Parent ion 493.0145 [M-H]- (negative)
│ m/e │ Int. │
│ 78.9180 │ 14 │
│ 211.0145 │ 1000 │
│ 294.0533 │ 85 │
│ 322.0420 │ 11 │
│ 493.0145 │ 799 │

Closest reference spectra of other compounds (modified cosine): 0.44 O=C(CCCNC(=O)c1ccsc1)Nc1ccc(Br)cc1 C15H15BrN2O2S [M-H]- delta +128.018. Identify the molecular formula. C20H17BrF2N4O2S. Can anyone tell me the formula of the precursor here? C20H16BrF2N4O2S-. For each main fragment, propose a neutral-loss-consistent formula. 294.0533 C13H10F2N3OS-, 211.0145 C9H5F2N2S-. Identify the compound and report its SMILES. CN(CC(=O)Nc1nc(-c2ccc(F)c(F)c2)cs1)CC(=O)Nc1ccccc1Br. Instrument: Bruker timsTOF Pro 2. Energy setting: 20 eV. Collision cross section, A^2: 198.3.
